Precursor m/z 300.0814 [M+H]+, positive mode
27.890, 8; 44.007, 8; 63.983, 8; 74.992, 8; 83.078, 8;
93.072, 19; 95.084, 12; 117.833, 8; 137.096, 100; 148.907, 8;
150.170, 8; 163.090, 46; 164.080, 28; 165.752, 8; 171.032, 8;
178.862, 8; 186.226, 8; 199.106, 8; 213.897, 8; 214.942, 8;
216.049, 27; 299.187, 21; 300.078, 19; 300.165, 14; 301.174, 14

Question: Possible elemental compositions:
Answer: C12H14FN3O3S (+0.4 ppm), C11H13N3O7 (-4.1 ppm), C8H13F3N5O2P (-5.9 ppm); 49 CHNOPSFCl formulas within 10 ppm
Question: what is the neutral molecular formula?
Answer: C12H14FN3O3S
Question: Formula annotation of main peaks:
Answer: 216.049 C9H11FNO2S+
Question: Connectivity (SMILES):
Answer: Cc1nc(CN(C)S(=O)(=O)c2c(C)cccc2F)no1
Question: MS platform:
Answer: Bruker timsTOF Pro 2
Question: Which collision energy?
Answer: 20 eV
Question: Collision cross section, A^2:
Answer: 241.2
